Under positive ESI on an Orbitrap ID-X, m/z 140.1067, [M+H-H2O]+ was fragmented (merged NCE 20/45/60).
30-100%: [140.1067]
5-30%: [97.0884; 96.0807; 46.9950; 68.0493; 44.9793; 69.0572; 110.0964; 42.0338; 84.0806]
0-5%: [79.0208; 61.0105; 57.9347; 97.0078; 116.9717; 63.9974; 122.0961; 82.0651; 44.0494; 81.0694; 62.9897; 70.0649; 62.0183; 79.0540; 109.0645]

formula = C8H15NO2
groups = carboxylic acid, tertiary amine, pyrrolidine
smiles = CN1CCCC1CCC(=O)O
